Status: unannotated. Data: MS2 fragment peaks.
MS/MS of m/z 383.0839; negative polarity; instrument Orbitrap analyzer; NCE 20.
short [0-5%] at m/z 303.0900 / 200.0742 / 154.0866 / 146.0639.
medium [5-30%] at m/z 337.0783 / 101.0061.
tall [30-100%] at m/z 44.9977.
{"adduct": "[M+HCOO]-", "formula": "C16H19ClN2O2S", "groups": "amide; thioether; benzene ring; aryl chloride", "smiles": "n1oc(CSCC(=O)NC(C)(C)C)cc1-c1ccc(Cl)cc1"}
